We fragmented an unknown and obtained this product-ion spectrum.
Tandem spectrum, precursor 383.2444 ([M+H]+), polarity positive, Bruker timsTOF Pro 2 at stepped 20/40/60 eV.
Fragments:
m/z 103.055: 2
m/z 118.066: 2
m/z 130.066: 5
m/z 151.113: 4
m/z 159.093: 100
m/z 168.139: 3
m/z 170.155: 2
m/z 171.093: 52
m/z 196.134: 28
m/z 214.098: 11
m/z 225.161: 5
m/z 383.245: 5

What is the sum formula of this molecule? C22H30N4O2
SMILES: O=C(NCc1cn(-c2ccccc2)nc1C)N1CCCC(C2CCCCO2)C1
State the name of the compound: N-[(3-methyl-1-phenyl-1H-pyrazol-4-yl)methyl]-3-(oxan-2-yl)piperidine-1-carboxamide
